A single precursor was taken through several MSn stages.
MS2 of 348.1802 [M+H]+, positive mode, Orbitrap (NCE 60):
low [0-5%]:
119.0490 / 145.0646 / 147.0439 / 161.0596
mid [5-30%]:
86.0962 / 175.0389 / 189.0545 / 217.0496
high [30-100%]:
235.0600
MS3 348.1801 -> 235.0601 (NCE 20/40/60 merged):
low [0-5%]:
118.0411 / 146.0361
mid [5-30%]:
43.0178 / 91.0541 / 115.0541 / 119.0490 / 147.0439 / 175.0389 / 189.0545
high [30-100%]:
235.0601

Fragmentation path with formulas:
C19H26NO5+ -(C7H15N)-> C12H11O5+
Formula: C19H25NO5
Smiles: C1CCN(Cc2cc(OC)c(O)c3c(C(=O)OCC)c(C)oc23)CC1
Name: ethyl 4-hydroxy-5-methoxy-2-methyl-7-(1-piperidinylmethyl)-1-benzofuran-3-carboxylate
